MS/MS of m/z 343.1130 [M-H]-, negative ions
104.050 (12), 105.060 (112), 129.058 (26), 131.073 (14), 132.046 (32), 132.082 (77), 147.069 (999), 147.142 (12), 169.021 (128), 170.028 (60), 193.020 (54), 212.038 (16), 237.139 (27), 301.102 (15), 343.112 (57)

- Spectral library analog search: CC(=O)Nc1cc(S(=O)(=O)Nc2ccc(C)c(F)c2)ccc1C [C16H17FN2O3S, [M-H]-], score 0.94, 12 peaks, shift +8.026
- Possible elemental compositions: C18H20N2O3S (+2.4 ppm), C10H16N8O6 (+2.9 ppm), C14H22ClN4O2P (+9.8 ppm); 81 CHNOPSFCl formulas within 10 ppm
- Which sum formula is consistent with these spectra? C18H20N2O3S
- What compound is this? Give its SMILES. CC(=O)Nc1cc(S(=O)(=O)Nc2ccc3c(c2)CCC3)ccc1C
- Assigned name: N-{5-[(2,3-dihydro-1H-inden-5-yl)sulfamoyl]-2-methylphenyl}acetamide
- Which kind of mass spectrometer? Bruker timsTOF Pro 2
- Energy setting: 40 eV
- Collision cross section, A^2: 183.1
